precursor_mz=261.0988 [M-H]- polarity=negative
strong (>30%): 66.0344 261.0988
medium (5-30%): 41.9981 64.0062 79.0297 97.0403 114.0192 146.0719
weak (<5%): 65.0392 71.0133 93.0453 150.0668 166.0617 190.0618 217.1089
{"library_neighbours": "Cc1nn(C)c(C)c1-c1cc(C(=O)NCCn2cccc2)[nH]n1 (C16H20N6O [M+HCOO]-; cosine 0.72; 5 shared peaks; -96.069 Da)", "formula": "C12H14N4O3", "fragments": "150.0668 C7H8N3O-, 146.0719 C8H8N3-, 114.0192 C4H4NO3-, 93.0453 C5H5N2-, 79.0297 C4H3N2-, 66.0344 C4H4N-, 41.9981 CNO-", "diagnostic_ions": "41.9981 = cyanate", "groups": "carboxylic acid, amide, pyrazole", "smiles": "CC(NC(=O)c1cnn(C)c1-n1cccc1)C(=O)O", "instrument": "Orbitrap ID-X", "collision_energy": "stepped or merged NCE 20/30/60"}
